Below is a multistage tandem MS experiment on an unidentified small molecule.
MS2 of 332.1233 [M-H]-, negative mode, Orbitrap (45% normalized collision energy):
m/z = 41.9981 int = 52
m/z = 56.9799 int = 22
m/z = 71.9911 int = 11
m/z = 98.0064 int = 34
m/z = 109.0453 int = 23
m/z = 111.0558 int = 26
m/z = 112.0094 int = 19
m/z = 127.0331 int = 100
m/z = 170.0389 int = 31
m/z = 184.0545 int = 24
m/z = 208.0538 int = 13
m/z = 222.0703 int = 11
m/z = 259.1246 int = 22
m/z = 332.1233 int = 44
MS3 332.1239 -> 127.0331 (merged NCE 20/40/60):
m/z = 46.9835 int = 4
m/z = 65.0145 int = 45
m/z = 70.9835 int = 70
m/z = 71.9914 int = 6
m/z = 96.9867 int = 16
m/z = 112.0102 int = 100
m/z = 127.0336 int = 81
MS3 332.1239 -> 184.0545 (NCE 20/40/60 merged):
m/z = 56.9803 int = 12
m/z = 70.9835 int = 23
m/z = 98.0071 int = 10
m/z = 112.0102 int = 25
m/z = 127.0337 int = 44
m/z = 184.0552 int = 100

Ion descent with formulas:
C17H19FN3OS- -(C12H12FNO)-> C5H7N2S-
C17H19FN3OS- -(C10H9F)-> C7H10N3OS-
FORMULA: C17H20FN3OS
SMILES: CNc1snc(C)c1C(=O)N1CCC(Cc2ccc(F)cc2)C1
NAME: 4-{3-[(4-fluorophenyl)methyl]pyrrolidine-1-carbonyl}-N,3-dimethyl-1,2-thiazol-5-amine
